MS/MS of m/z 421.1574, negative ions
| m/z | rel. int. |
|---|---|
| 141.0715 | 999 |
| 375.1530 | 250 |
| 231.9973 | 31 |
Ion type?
[M+HCOO]-
Neutral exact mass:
376.1587
Possible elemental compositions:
C10H29ClN8OS2 (-0.6 ppm), C23H21FN2O2 (+1.3 ppm), C10H26ClFN8O2S (+5.3 ppm), C21H20F4N2 (+7.8 ppm); 99 CHNOPSFCl formulas within 10 ppm
State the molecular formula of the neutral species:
C23H21FN2O2
In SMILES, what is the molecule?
O=C(Cc1ccc2ccccc2c1)NC1CCN(Cc2ccc(F)cc2)C1=O
Title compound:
N-{1-[(4-fluorophenyl)methyl]-2-oxopyrrolidin-3-yl}-2-(naphthalen-2-yl)acetamide
Instrument:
Bruker timsTOF Pro 2
Which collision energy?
stepped 20/40/60 eV
CCS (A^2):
205.4
